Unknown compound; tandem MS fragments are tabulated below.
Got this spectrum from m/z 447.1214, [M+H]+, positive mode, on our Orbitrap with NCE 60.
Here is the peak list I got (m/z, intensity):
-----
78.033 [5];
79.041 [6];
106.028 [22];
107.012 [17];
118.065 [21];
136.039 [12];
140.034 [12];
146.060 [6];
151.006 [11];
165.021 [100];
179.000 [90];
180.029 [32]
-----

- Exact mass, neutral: 446.1146
- Precursor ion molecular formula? C24H20ClN4O3+
- Fragment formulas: 179.000 C8H4ClN2O+; 118.065 C8H8N+; 106.028 C6H4NO+
- Annotation, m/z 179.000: C8H4ClN2O+
- Neutral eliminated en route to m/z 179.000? C16H16N2O2
- Composition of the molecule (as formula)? C24H19ClN4O3
- What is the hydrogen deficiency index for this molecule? 17
- Which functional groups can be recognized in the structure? amide; benzene ring; pyridine; aryl chloride
- Connectivity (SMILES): O=C(Cn1cccc(-c2nc(-c3ccc(Cl)cc3)no2)c1=O)N1CCCc2ccccc21
